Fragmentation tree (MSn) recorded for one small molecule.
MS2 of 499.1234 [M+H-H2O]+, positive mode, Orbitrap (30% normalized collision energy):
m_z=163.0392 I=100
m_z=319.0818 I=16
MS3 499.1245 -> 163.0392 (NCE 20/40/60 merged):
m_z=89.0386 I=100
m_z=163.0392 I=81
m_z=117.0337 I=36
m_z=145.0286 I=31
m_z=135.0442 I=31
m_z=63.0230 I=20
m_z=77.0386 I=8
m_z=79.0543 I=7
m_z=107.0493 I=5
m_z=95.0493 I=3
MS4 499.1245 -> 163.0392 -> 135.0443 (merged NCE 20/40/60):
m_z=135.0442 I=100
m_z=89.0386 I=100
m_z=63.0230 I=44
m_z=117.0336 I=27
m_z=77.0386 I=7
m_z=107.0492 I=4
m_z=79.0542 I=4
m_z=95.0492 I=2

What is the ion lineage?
C25H23O11+ -(C16H16O8)-> C9H7O3+ -(CO)-> C8H7O2+
- What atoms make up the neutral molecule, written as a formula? C25H24O12
- What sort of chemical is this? Organooxygen compounds / Alcohols and polyols
- Structure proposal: O=C(C=Cc1ccc(O)c(O)c1)OC1CC(O)(C(=O)O)CC(OC(=O)C=Cc2ccc(O)c(O)c2)C1O
- Name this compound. Dicaffeoylquinic acid
